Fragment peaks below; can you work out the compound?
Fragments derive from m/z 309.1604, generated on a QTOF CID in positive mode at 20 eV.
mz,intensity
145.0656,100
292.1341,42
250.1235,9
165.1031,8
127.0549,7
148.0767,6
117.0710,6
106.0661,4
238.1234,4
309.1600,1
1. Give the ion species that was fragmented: [M+H]+
2. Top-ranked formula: C19H20N2O2
3. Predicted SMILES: C(=O)(C1CC1c1ccccc1)N(CCC(N)=O)c1ccccc1
